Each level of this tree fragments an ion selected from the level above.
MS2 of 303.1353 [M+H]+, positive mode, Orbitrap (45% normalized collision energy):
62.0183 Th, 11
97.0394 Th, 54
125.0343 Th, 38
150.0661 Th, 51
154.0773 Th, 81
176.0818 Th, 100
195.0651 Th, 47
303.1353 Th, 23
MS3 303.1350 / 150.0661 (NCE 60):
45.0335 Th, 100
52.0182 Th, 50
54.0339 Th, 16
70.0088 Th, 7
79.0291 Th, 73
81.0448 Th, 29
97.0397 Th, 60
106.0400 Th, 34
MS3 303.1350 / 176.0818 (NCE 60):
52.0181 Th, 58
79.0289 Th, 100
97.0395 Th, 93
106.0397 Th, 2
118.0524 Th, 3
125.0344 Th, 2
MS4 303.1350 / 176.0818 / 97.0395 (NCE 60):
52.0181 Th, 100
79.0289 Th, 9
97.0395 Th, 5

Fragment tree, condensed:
C14H16FN6O+, minus C7H8FN3 gives C7H8N3O+
C14H16FN6O+, minus C5H6FN3 gives C9H10N3O+
Q: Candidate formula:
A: C14H15FN6O
Q: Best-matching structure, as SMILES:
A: Cc1ncnc(N2CCN(C(=O)c3cnccn3)CC2)c1F
Q: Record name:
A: 5-fluoro-4-methyl-6-[4-(pyrazine-2-carbonyl)piperazin-1-yl]pyrimidine
